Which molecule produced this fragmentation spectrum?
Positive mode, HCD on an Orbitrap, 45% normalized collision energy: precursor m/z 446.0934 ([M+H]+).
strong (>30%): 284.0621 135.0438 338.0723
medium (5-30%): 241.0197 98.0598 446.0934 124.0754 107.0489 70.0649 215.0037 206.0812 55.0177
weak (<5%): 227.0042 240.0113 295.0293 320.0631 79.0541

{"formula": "C21H20ClN3O4S", "smiles": "COc1ccc(Cl)c2sc(N3CCN(C(=O)C4COc5ccccc5O4)CC3)nc12"}
